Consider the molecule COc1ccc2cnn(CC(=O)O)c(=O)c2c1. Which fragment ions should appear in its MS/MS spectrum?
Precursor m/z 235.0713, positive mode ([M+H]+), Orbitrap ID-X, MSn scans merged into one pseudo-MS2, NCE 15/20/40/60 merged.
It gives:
63.023 196
77.038 41
91.042 40
95.049 38
104.049 35
106.041 230
118.029 36
119.036 128
133.052 321
134.036 100
134.060 94
147.031 63
160.039 34
161.047 139
162.055 189
189.066 999
217.061 105
235.071 74
